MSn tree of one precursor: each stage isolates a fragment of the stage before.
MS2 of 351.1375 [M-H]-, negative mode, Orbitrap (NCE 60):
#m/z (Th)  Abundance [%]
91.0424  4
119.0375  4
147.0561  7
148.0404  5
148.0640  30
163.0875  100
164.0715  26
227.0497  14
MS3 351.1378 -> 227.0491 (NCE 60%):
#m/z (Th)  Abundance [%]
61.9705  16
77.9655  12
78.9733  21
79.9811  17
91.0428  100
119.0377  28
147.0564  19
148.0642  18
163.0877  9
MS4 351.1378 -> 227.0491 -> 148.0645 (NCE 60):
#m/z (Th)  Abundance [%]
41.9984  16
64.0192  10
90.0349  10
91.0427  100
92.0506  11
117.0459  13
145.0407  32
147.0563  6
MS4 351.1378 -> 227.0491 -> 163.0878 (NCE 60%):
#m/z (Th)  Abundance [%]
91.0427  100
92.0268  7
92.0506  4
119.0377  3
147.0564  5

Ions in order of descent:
C17H23N2O4S- -(C8H12O)-> C9H11N2O3S-
1. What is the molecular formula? C17H24N2O4S
2. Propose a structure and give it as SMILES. CN(C)C(=O)c1ccc(S(=O)(=O)NC(=O)C2C(C)(C)C2(C)C)cc1
